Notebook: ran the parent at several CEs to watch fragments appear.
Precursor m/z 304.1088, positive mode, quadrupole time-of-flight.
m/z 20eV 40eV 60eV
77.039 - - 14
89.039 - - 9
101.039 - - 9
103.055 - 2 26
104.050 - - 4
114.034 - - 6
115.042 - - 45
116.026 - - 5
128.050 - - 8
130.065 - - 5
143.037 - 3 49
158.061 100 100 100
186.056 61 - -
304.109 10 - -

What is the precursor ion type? [M+H]+
Q: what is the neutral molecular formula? C18H13N3O2
Annotated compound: N-(4-cyanophenyl)-6-methoxyquinoline-2-carboxamide
Suggested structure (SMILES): COc1ccc2nc(C(=O)Nc3ccc(C#N)cc3)ccc2c1
